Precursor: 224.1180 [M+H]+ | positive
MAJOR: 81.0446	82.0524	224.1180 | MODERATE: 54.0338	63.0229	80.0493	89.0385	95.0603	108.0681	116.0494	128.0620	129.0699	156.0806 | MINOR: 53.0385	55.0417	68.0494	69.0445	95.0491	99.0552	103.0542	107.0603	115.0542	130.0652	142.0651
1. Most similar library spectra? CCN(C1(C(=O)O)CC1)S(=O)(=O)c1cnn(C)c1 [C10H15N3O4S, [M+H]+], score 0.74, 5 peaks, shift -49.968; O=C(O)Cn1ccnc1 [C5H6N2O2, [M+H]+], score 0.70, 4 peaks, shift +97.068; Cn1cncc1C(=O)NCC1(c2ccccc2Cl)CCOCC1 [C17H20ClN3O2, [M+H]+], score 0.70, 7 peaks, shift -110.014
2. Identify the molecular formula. C14H13N3
3. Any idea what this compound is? Fadrozole
4. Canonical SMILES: N#Cc1ccc(C2CCCc3cncn32)cc1
5. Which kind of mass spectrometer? Orbitrap ID-X, MSn scans merged into one pseudo-MS2
6. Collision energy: stepped or merged NCE 20/40/45/60
